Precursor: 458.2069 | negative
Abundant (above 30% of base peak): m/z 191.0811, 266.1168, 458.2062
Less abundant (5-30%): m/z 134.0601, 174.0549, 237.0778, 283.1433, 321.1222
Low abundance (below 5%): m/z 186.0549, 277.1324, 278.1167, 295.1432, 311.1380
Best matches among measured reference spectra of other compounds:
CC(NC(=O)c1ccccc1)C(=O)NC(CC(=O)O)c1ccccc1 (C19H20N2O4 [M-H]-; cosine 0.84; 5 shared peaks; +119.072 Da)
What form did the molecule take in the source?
[M-H]-
What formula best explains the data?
C27H29N3O4
Assign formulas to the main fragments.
283.1433 C17H19N2O2-; 266.1168 C17H16NO2-; 191.0811 C10H11N2O2-
Deduced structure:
CCOc1ccc(NC(=O)C(Cc2ccccc2)NC(=O)CNC(=O)c2ccc(C)cc2)cc1
MS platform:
Orbitrap ID-X
Energy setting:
20% (normalized)
